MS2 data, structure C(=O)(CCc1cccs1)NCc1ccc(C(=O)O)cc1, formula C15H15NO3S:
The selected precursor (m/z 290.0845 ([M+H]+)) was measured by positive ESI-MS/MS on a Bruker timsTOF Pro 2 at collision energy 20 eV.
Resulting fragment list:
Large, 30-100%:
97.0111 134.0605 135.0446 152.0711
Medium, 5-30%:
107.0496 230.0639 231.0479 272.0743 290.0853
Small, 0-5%:
111.0268 139.0217 187.0581
